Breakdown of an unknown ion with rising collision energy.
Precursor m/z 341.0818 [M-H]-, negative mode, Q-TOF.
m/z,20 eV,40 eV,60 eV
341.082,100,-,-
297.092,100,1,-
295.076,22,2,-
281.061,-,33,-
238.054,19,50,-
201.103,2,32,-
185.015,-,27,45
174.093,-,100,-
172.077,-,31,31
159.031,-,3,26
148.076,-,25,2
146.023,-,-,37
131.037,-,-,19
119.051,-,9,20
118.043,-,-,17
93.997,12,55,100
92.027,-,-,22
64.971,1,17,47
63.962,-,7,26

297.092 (C13H17N2O4S-) rules the low-energy spectrum, and 93.997 (CH4NO2S-) rules the high-energy one.
For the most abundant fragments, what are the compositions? 297.092 C13H17N2O4S-; 295.076 C13H15N2O4S-; 281.061 C12H13N2O4S-; 238.054 C11H12NO3S-; 174.093 C11H12NO-; 172.077 C11H10NO-; 119.051 C8H7O-; 118.043 C8H6O-
Top-ranked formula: C14H18N2O6S
SMILES: CNS(=O)(=O)c1cc(C(=O)N(CC(=O)O)C2CC2)ccc1OC
